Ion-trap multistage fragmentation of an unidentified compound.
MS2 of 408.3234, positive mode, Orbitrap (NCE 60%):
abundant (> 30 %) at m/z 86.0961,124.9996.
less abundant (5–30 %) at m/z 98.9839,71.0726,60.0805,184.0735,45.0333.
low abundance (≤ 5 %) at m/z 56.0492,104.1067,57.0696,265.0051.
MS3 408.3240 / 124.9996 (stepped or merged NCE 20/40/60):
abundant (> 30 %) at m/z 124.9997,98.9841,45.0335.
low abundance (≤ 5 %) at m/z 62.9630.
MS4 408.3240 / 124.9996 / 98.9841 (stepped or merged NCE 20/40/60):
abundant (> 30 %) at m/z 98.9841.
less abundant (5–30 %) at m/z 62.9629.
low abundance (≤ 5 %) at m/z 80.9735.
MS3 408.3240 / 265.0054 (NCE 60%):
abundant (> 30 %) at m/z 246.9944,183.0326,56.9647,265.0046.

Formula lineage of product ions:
C21H47NO4P+, minus C19H41N gives C2H6O4P+, minus C2H2 gives H4O4P+
1. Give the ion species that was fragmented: [M]+
2. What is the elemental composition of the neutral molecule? C21H47NO4P+
3. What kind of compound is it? Quaternary ammonium salts
4. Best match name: Miltefosine
5. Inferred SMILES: CCCCCCCCCCCCCCCCOP(=O)(O)OCC[N+](C)(C)C
